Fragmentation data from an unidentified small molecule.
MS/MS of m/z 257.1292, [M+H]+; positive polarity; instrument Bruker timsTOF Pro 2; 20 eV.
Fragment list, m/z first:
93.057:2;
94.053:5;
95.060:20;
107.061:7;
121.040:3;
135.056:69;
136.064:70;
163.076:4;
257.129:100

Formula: C15H16N2O2
Smiles: O(CC(=O)Nc1cccnc1)c1ccc(C)cc1C
Name: 2-(2,4-dimethylphenoxy)-N-(pyridin-3-yl)acetamide
